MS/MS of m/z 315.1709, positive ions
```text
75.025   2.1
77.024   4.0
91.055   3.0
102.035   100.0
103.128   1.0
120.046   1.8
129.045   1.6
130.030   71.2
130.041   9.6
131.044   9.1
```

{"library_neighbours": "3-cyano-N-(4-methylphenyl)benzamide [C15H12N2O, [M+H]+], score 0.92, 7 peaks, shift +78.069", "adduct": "[M+H]+", "candidate_formulas": "C11H22N8OS (-0.3 ppm), C11H28ClN4O2P (-0.7 ppm), C18H22N2O3 (+1.8 ppm); 36 CHNOPSFCl formulas within 10 ppm", "formula": "C18H22N2O3", "smiles": "c1(C(=O)N2CCOCC2C2CCCC2OC)ccc(C#N)cc1", "instrument": "Bruker timsTOF Pro 2", "collision_energy": "60 eV", "ccs": "258.5"}
